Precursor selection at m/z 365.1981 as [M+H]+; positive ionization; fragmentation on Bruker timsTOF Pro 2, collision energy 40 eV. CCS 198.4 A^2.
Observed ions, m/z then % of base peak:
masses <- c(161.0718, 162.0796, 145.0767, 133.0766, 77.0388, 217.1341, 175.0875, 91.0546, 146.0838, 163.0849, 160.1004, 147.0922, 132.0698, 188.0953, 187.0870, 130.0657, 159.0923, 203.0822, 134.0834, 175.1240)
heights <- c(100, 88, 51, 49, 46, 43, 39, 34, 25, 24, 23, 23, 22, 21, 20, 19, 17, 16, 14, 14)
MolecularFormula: C21H24N4O2. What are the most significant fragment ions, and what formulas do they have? 217.1341 C13H17N2O+; 175.0875 C10H11N2O+; 162.0796 C9H10N2O+; 161.0718 C9H9N2O+; 145.0767 C9H9N2+; 133.0766 C8H9N2+; 91.0546 C7H7+; 77.0388 C6H5+. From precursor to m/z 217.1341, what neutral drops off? C8H8N2O. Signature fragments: 91.0546 = benzyl/tropylium; 77.0388 = phenyl. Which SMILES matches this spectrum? C#CCCC1(CCC(=O)Nc2ccc3c(c2)CCC(=O)N3CC2CC2)N=N1.
